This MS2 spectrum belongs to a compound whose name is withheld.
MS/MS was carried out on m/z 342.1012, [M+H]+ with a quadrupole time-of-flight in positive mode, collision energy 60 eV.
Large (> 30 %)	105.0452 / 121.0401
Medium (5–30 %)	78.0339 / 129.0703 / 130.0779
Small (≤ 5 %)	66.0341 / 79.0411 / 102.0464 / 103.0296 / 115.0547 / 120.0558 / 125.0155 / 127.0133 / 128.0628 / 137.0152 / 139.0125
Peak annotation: 121.0401 C6H5N2O+; 105.0452 C6H5N2+; 78.0339 C5H4N+. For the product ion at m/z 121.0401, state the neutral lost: C12H12ClNO. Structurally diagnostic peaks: 125.0155 = chlorobenzyl. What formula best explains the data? C18H16ClN3O2. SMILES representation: c1(C2(c3cccc(Cl)c3)CCOCC2)nc(-c2cccnc2)no1.
